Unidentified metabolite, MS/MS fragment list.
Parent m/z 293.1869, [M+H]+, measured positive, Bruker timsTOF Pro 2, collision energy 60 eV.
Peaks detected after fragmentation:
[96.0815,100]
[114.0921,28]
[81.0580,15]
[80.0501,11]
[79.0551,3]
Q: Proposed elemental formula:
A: C16H24N2O3
Q: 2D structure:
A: CCOc1cccc(CNC(=O)C2(C)CC(O)CN2C)c1
